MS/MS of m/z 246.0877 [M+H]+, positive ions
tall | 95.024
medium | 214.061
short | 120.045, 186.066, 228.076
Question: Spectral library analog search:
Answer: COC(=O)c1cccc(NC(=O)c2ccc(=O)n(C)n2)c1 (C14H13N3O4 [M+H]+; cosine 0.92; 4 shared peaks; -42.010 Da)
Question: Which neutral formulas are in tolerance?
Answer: C12H11N3O3 (+1.6 ppm), C9H18ClF2NS (-5.0 ppm), C6H13F2N3O5 (-7.8 ppm), C12H11F4N (-9.5 ppm), C5H16FN5OS2 (+9.8 ppm); 19 CHNOPSFCl formulas within 10 ppm
Question: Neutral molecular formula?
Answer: C12H11N3O3
Question: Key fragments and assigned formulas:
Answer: 214.061 C11H8N3O2+; 95.024 C4H3N2O+
Question: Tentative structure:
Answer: COC(=O)c1cccc(NC(=O)c2cc[nH]n2)c1
Question: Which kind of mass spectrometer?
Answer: Bruker timsTOF Pro 2
Question: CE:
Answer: 20 eV
Question: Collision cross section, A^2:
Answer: 156.0
